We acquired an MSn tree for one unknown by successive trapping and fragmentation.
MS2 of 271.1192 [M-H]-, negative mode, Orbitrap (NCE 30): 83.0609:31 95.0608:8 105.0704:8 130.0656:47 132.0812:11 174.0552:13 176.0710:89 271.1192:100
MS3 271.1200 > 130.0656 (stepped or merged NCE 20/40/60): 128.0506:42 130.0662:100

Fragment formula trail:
C14H15N4O2- -(C5H7N3O2)-> C9H8N-
Identify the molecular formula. C14H16N4O2. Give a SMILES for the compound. Cn1cc(CN2Cc3ccccc3CC2C(=O)O)nn1. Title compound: 2-[(1-methyl-1H-1,2,3-triazol-4-yl)methyl]-1,2,3,4-tetrahydroisoquinoline-3-carboxylic acid.
